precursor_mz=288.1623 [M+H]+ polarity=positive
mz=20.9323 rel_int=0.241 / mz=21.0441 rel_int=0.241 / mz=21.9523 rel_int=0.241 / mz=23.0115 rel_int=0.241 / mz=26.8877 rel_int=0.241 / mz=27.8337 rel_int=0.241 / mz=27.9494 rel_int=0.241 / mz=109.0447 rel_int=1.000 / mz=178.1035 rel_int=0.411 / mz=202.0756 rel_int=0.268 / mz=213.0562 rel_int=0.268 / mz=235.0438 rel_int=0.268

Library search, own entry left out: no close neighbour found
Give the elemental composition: C15H18FN5
Peak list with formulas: 213.0562 C11H6FN4+; 178.1035 C11H13FN+; 109.0447 C7H6F+
Identify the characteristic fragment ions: 109.0447 = fluorobenzyl
Structure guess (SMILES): C=CCN(Cc1ccccc1F)Cc1nnnn1C1CC1
MS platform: Bruker timsTOF Pro 2
CE: stepped 20/40/60 eV
CCS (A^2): 236.0
